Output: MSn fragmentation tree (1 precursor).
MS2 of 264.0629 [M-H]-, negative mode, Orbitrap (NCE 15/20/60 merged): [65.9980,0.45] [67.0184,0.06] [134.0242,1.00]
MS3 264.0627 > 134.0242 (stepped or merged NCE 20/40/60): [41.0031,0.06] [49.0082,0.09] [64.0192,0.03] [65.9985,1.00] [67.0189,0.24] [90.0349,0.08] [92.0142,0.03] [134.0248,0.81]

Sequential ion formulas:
C11H10N3O5- -(C4H6N2O3)-> C7H4NO2-
Formula: C11H11N3O5
Smiles: NC(=O)C(O)CNC(=O)c1cc(-c2ccco2)on1
